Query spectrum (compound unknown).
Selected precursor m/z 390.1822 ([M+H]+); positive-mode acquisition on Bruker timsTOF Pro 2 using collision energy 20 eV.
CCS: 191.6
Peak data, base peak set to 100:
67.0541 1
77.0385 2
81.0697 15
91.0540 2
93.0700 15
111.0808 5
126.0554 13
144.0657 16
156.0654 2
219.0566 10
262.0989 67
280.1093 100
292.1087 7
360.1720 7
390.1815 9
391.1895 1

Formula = C20H24FN3O4
Smiles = O=C(CCc1nc(-c2ccc(F)cc2)no1)N1CCOCCC12CCOCC2
